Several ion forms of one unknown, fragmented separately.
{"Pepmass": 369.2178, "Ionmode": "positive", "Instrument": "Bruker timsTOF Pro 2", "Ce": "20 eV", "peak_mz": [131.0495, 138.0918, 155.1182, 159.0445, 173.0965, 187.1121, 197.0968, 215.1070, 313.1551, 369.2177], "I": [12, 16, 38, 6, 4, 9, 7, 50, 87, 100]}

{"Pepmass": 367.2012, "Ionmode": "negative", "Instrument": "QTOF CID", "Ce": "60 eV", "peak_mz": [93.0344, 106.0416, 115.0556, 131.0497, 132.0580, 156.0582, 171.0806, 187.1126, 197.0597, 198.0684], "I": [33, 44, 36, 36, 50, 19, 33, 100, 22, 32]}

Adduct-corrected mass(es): 368.2105 from 369.2178 as [M+H]+; 368.2085 from 367.2012 as [M-H]-.
Formula: C22H28N2O3
Fragments: from the [M-H]- precursor, 187.1126 C13H15O-; 132.0580 C9H8O-; 131.0497 C9H7O-; 115.0556 C9H7-; 106.0416 C7H6O-
Smiles: Cc1noc(C)c1C(C)CNC(=O)C1CC12CC(C)(C)Oc1ccccc12
